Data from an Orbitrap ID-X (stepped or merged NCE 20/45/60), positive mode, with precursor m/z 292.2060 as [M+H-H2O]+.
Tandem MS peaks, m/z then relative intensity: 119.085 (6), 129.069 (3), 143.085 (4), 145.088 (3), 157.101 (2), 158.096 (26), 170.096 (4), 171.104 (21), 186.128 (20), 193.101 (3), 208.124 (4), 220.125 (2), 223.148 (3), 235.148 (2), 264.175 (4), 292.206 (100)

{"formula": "C21H27NO", "smiles": "Cc1cc(C)cc(C(O)(c2cc(C)cc(C)c2)C2CCCN2)c1"}
